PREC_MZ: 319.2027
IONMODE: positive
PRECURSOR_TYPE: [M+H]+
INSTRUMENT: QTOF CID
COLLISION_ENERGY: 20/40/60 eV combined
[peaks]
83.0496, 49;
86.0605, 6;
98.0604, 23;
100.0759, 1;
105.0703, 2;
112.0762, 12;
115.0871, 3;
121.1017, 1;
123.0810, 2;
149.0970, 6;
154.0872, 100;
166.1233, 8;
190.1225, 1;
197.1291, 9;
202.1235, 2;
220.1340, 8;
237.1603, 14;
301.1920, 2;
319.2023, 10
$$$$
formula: C18H26N2O3
smiles: Cc1cc(C)cc(OCCNC(=O)CCNC(=O)C2CC2C)c1
